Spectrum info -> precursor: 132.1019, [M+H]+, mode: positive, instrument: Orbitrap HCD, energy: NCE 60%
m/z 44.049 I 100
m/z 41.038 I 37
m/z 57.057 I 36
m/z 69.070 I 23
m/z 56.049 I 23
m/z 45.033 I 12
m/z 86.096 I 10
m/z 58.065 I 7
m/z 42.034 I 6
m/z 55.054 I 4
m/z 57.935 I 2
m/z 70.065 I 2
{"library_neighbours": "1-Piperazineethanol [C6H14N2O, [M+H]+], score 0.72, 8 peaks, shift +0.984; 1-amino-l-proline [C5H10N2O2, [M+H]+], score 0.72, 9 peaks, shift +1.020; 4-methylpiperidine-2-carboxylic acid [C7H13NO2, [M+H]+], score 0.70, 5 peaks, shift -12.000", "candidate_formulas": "C6H13NO2 (0.0 ppm)", "formula": "C6H13NO2", "fragments": "86.096 C5H12N+; 69.070 C5H9+; 58.065 C3H8N+; 57.057 C3H7N+; 56.049 C3H6N+; 44.049 C2H6N+; 42.034 C2H4N+; 41.038 C3H5+", "np_class": "Amino acids and Peptides / Small peptides / Aminoacids", "smiles": "C(N)(C(=O)O)C(C)CC", "name": "l-isoleucine", "reported_from": "Caenorhabditis elegans, Homo sapiens, Escherichia coli, Vicia faba and 15 more"}
